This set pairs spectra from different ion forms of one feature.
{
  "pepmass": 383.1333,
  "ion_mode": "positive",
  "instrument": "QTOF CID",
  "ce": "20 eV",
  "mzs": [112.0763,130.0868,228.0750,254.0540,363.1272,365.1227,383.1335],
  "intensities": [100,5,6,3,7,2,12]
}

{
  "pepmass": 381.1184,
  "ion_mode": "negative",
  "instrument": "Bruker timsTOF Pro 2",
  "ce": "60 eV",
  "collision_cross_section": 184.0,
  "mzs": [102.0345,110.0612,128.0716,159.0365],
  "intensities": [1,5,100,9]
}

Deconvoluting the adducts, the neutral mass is 382.1260 from 383.1333 as [M+H]+; 382.1257 from 381.1184 as [M-H]-.
Formula	C17H17F3N4O3
Fragments	from the [M-H]- precursor, 128.0716 C6H10NO2-, 110.0612 C6H8NO-
Smiles	O=C(Nc1cnn(-c2ccccc2)c1C(F)(F)F)NC1CCC(C(=O)O)C1
